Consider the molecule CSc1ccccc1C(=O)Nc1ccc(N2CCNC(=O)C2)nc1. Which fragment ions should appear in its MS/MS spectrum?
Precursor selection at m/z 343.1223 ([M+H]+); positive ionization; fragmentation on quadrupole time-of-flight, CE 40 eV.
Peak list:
strong (>30%): 151.022 [C8H7OS+] 271.078 286.101 [C15H16N3OS+]
medium (5-30%): 123.027 [C7H7S+] 135.080 153.018 162.068 [C8H8N3O+] 260.085 [C13H14N3OS+] 272.085 [C14H14N3OS+] 284.085 [C15H14N3OS+] 288.100 315.126 [C16H19N4OS+]
weak (<5%): 120.069 [C7H8N2+] 121.075 [C7H9N2+] 137.072 160.052 [C8H6N3O+] 227.064 [C13H11N2S+] 245.061 270.070 [C14H12N3OS+]
